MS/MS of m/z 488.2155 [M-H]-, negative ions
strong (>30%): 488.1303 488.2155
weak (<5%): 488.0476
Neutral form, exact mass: 489.2239. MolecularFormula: C26H30F3N3O3. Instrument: Orbitrap ID-X. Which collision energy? NCE 20%.
